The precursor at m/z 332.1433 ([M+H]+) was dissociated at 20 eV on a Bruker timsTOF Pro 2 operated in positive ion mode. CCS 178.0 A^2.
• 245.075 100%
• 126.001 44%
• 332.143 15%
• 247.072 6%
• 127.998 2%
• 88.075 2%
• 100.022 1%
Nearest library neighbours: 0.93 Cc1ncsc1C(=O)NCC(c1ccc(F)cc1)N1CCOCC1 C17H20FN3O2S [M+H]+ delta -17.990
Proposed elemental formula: C17H21N3O2S
Major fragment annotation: 245.075 C13H13N2OS+; 126.001 C5H4NOS+
What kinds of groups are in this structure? amide, tertiary amine, benzene ring, morpholine, thiazole
Candidate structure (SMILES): C1CN(C(CNC(=O)c2scnc2C)c2ccccc2)CCO1
What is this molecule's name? 4-methyl-N-[2-(morpholin-4-yl)-2-phenylethyl]-1,3-thiazole-5-carboxamide
